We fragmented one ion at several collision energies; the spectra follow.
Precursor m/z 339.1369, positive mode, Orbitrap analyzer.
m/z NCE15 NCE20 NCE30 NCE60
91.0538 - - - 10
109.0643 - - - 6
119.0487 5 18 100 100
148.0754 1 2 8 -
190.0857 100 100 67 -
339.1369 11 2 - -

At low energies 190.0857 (C11H12NO2+) dominates the spectrum; 119.0487 (C8H7O+) does so at high energies.
Question: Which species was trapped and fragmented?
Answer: [M+H]+
Question: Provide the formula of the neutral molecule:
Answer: C16H22N2O4S
Question: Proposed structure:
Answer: CSCCC(NC(=O)CCNC(=O)c1ccc(C)cc1)C(=O)O
